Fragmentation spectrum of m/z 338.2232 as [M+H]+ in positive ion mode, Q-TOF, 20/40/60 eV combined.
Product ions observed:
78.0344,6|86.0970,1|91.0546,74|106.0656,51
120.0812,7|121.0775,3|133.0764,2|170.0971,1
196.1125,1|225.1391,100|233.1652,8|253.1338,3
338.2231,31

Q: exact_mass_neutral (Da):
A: 337.2154
Q: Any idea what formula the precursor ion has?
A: C21H28N3O+
Q: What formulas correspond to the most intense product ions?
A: 233.1652 C14H21N2O+, 225.1391 C15H17N2+, 121.0775 C7H9N2+, 120.0812 C8H10N+, 106.0656 C7H8N+, 91.0546 C7H7+, 78.0344 C5H4N+
Q: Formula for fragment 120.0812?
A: C8H10N+
Q: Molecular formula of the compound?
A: C21H27N3O
Q: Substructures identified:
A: amide, tertiary amine, benzene ring, pyridine
Q: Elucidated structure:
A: CC(c1ccccn1)N(CC(=O)NC1CCCC1)Cc1ccccc1
